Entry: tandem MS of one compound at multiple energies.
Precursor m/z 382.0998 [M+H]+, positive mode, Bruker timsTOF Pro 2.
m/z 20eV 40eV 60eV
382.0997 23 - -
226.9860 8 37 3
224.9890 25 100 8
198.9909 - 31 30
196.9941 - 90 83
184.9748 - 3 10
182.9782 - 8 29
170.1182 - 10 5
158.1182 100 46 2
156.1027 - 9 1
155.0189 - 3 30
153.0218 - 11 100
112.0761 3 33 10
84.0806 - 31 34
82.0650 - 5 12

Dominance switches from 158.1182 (C8H16NO2+) to 153.0218 (C7H6ClN2+) across the collision energy range.
{"fragments": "224.9890 C9H6ClN2OS+; 196.9941 C8H6ClN2S+; 182.9782 C7H4ClN2S+; 158.1182 C8H16NO2+; 153.0218 C7H6ClN2+; 112.0761 C6H10NO+; 84.0806 C5H10N+; 82.0650 C5H8N+", "formula": "C17H20ClN3O3S", "smiles": "CCOC(=O)C1CCCN(C(=O)CSc2nc3cc(Cl)ccc3[nH]2)C1", "name": "ethyl 1-{2-[(5-chloro-1H-1,3-benzodiazol-2-yl)sulfanyl]acetyl}piperidine-3-carboxylate"}
